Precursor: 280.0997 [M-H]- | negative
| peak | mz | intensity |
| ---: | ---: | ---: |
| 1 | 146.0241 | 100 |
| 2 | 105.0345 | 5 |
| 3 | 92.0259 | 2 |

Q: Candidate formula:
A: C14H16FNO4
Q: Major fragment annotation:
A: 146.0241 C8H4NO2-, 105.0345 C7H5O-
Q: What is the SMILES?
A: COc1ccc(C(=O)N(CC(=O)O)CC2CC2)c(F)c1
Q: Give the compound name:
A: 2-[N-(cyclopropylmethyl)-1-(2-fluoro-4-methoxyphenyl)formamido]acetic acid
Q: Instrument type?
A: Bruker timsTOF Pro 2
Q: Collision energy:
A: 60 eV
Q: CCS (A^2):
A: 177.4
